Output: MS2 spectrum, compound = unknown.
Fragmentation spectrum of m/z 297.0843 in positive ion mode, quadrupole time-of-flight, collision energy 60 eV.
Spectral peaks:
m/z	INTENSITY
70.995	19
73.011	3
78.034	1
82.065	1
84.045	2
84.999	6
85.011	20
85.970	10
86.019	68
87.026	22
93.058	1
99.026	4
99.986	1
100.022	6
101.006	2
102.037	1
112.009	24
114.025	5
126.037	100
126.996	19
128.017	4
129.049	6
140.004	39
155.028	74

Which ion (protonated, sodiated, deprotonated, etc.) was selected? [M+H]+. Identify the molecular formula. C12H16N4OS2. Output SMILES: CCc1cnc(NC(=O)NCc2nc(C)c(C)s2)s1.
